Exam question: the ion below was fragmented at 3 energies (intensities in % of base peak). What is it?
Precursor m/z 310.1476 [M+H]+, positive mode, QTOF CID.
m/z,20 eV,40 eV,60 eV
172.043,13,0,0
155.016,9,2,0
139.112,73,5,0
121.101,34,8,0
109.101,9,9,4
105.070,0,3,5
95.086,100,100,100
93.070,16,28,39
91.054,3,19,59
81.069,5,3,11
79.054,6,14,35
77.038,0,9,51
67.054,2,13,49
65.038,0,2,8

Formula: C16H23NO3S
Smiles: Cc1cccc(S(=O)(=O)NC2CCCC23CCOCC3)c1
Name: 3-methyl-N-{8-oxaspiro[4.5]decan-1-yl}benzene-1-sulfonamide
